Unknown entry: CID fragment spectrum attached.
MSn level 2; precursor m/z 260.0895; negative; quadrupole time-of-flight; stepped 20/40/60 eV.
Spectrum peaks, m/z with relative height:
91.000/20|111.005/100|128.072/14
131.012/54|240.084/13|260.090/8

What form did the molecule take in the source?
[M-H]-
Assigned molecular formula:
C12H14F3NO2
Structural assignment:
CCC(C)(CO)NC(=O)c1cc(F)c(F)cc1F
